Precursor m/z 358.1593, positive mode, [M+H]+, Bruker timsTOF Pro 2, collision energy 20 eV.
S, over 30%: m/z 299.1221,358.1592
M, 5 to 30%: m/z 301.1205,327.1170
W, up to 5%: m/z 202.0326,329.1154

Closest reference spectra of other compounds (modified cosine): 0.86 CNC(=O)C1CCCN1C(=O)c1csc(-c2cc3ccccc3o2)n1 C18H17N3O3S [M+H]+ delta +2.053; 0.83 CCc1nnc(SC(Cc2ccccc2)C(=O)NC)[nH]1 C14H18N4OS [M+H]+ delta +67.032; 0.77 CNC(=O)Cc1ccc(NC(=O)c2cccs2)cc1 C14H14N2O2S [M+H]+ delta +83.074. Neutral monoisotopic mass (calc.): 357.1511. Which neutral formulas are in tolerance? C13H29Cl2N5S (-0.1 ppm), C19H23N3O2S (+2.6 ppm), C17H25FNO4P (+4.2 ppm); 65 CHNOPSFCl formulas within 10 ppm. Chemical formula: C19H23N3O2S. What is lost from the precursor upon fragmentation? CH5N (methylamine) to 327.1170. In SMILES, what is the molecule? s1cccc1-c1ccc(C(=O)NC2(C(=O)NC)CCCCC2)c(C)n1. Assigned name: 2-methyl-N-[1-(methylcarbamoyl)cyclohexyl]-6-(thiophen-2-yl)pyridine-3-carboxamide.
